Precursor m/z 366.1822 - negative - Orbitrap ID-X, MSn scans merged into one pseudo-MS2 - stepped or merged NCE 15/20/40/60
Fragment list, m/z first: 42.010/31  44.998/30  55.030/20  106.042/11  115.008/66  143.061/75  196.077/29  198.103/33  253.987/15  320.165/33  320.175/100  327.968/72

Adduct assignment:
[M+HCOO]-
Which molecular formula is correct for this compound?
C20H23N3O
SMILES:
COc1ccc(CN2CCCC(c3nc4ccccc4[nH]3)C2)cc1
